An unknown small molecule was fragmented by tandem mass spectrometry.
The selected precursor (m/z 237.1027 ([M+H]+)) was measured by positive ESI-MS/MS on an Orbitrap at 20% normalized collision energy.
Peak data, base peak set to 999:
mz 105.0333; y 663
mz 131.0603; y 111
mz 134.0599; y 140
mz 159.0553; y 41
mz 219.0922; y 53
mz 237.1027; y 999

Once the [M+H]+ adduct is accounted for, M = 237.1027 - 1.0073 = 236.0954 Da.
Exam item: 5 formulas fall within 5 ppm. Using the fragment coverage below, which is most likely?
C7H14ClFN6 +0.7 ppm, 29%
C15H12N2O +2.0 ppm, 100%
C7H13F5N2O +2.6 ppm, 5%
C12H13FN2O2 -2.9 ppm, 100%
C7H16N4O3S +4.7 ppm, 4%
Candidate C15H12N2O preferred (+2.0 ppm, RDBE 11); candidates such as C12H13FN2O2 achieve the same coverage only with more heteroatom kinds.
Fragment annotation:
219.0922 C15H11N2+, loss of water (H2O)
159.0553 C9H7N2O+, loss of benzene (C6H6)
131.0603 C8H7N2+, loss of C7H6O
105.0333 C7H5O+, loss of C8H8N2; benzoyl
Likely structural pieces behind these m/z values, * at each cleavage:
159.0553 *C(=O)Nc1ccc2[nH]ccc2c1
131.0603 *Nc1ccc2[nH]ccc2c1
105.0333 *C(=O)c1ccccc1
What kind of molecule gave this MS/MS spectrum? Indoles
The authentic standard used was N-(1H-indol-5-yl)benzamide, C15H12N2O, SMILES O=C(Nc1ccc2[nH]ccc2c1)c1ccccc1.
